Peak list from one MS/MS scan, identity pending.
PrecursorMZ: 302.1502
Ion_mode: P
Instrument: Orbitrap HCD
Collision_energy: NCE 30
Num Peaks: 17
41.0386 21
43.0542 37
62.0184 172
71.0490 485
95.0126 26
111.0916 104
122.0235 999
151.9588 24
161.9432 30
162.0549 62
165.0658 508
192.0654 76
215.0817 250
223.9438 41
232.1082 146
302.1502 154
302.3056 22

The [M+H]+ assignment implies a neutral mass of 302.1502 - 1.0073 = 301.1429 Da.
Mass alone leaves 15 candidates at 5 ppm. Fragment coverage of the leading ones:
C16H19N3O3 +0.9 ppm, 91%
C13H20FN3O4 -2.9 ppm, 73%
C10H20N7O2P +4.4 ppm, 88%
C14H24NO4P -4.6 ppm, 53%
Fragment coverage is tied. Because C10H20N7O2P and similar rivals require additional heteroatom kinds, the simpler C16H19N3O3 is chosen (+0.9 ppm; RDBE 9).
Interpreting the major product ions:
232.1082 C12H14N3O2+, loss of C4H6O
215.0817 C12H11N2O2+, loss of C4H9NO
192.0654 C10H10NO3+, loss of C6H10N2
165.0658 C8H9N2O2+, loss of C8H11NO
162.0549 C9H8NO2+, loss of C7H12N2O
122.0235 C6H4NO2+, loss of C10H16N2O
111.0916 C6H11N2+, loss of C10H9NO3
71.0490 C4H7O+, loss of C12H13N3O2
43.0542 C3H7+, loss of C13H13N3O3
Matched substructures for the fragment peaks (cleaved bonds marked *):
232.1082 *Oc1ccc(C(=O)NCCn2cccc2)cn1
192.0654 *C(=O)c1ccc(OC2CCOC2)nc1
165.0658 *CCNC(=O)c1ccc(O*)nc1
162.0549 *c1ccc(OC2CCOC2)nc1
All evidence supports C16H19N3O3 with the connectivity O=C(NCCn1cccc1)c1ccc(OC2CCOC2)nc1.
